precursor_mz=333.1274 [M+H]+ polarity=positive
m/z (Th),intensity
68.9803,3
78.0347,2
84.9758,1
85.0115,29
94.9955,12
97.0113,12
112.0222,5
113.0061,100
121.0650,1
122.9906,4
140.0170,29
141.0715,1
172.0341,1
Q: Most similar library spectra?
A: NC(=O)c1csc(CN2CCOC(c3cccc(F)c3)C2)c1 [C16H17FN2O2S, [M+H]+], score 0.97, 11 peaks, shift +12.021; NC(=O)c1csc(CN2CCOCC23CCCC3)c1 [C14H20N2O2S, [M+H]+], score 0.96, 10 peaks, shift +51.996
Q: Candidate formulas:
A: C17H20N2O3S (+2.0 ppm), C16H25ClO3S (-3.5 ppm), C18H21O4P (+7.2 ppm), C10H21FN2O9 (-9.0 ppm), C14H22Cl2N4O (+9.2 ppm); 73 CHNOPSFCl formulas within 10 ppm
Q: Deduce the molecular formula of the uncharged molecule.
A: C17H20N2O3S
Q: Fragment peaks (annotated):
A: 140.0170 C6H6NOS+, 113.0061 C5H5OS+, 85.0115 C4H5S+
Q: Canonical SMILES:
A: COc1cccc(C2CN(Cc3cc(C(N)=O)cs3)CCO2)c1
Q: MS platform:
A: Bruker timsTOF Pro 2
Q: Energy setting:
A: 60 eV
Q: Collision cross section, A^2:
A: 186.3
